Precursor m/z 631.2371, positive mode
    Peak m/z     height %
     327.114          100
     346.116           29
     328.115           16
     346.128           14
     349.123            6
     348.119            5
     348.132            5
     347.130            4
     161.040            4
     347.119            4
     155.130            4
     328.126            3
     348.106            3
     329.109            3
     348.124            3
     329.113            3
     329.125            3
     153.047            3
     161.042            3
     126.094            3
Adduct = [2M+Na]+
Neutral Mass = 304.1245
Formula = C16H20N2O2S
Fragments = 327.114 C16H20N2NaO2S+
Smiles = CC(NC(=O)NC1CCOCC1)c1cc2ccccc2s1
Instrument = Bruker timsTOF Pro 2
Collision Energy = 60 eV
Ccs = 244.0
